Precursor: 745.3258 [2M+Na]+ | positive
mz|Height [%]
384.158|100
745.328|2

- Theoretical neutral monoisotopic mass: 361.1678
- Give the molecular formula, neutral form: C23H23NO3
- Which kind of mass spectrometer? Bruker timsTOF Pro 2
- Collision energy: 20/40/60 eV combined
- CCS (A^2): 241.5
